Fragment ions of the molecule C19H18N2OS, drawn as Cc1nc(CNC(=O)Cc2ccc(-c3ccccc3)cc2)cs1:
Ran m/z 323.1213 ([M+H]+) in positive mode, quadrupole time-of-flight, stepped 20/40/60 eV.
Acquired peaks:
70.995 18
112.022 100
129.048 39
152.063 12
165.071 14
167.086 63
278.100 5
305.110 4
323.121 39
Collision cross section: 185.2
